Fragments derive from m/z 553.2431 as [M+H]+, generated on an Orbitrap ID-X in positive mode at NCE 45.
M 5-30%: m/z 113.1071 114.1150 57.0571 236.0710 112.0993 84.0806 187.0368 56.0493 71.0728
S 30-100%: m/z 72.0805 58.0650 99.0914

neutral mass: 552.2348
fragments: 236.0710 C15H10NO2+, 114.1150 C6H14N2+, 113.1071 C6H13N2+, 112.0993 C6H12N2+, 99.0914 C5H11N2+, 72.0805 C4H10N+, 58.0650 C3H8N+, 57.0571 C3H7N+
formula: C30H31F3N4O3
rdbe: 16
groups: amide, lactam, tertiary amine, benzene ring, piperazine, trifluoromethyl
smiles: CCN1CCN(Cc2ccc(C(=O)Nc3ccc(C)c(Oc4ccc5c(c4)CC(=O)N5)c3)cc2C(F)(F)F)CC1
name: DDR1-IN-1
